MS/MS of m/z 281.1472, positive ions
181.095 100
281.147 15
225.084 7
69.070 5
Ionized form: [M+Na]+. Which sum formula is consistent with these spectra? C12H22N2O4. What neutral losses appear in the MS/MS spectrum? C4H8 (butene) to 225.084, C5H8O2 (a Boc group, as isobutene + CO2) to 181.095. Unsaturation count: 3. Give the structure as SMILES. OCC(CC1CCNC1=O)NC(=O)OC(C)(C)C. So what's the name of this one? tert-butyl ((2S)-1-hydroxy-3-(2-oxopyrrolidin-3-yl)propan-2-yl)carbamate. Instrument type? Orbitrap ID-X. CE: NCE 20%.
